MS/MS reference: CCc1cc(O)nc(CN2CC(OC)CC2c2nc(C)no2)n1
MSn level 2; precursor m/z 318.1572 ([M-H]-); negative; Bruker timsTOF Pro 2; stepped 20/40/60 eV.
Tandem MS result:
LARGE [>30%]:
137.0721 [C7H9N2O-], 202.0992 [C11H12N3O-], 234.1254 [C12H16N3O2-]
MEDIUM [5-30%]:
105.0471 [C6H5N2-], 122.0482, 136.0630, 176.0832 [C9H10N3O-]
SMALL [<5%]:
123.0557, 136.0663 [C7H8N2O-], 318.1577
